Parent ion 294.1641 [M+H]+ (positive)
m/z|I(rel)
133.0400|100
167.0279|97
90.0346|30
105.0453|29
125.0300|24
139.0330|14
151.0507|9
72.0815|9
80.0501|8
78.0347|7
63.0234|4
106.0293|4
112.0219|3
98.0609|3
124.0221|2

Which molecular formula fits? C15H23N3OS. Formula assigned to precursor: C15H24N3OS+. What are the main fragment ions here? 167.0279 C7H7N2OS+, 133.0400 C7H5N2O+, 125.0300 C6H7NS+, 105.0453 C6H5N2+, 90.0346 C6H4N+. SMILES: CC(C)(C)Sc1cc(CNC(=O)N2CCCC2)ccn1. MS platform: Bruker timsTOF Pro 2. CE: 60 eV. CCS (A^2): 172.7.
